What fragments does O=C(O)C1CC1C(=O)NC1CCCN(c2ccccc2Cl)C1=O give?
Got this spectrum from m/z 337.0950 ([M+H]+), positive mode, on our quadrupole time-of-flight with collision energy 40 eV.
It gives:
tall (30-100%): 180.058 [C10H11ClN+]
medium (5-30%): 113.023 [C5H5O3+] / 140.027 [C7H7ClN+] / 70.065 [C4H8N+] / 207.068 [C11H12ClN2+] / 208.052 [C11H11ClNO+] / 138.011 [C7H5ClN+] / 225.079 [C11H14ClN2O+]
short (0-5%): 164.071 [C9H10NO2+] / 209.062 / 85.029 [C4H5O2+]
Collision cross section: 179.0
